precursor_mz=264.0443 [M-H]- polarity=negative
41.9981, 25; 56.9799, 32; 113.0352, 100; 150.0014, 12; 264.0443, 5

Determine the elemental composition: C11H11N3O3S
Which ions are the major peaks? 150.0014 C7H4NOS-, 113.0352 C4H5N2O2-, 41.9981 CNO-
Top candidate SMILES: CNC(=O)CNC(=O)c1cnc(-c2ccco2)s1
Instrument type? Orbitrap ID-X
CE: merged NCE 15/20/60
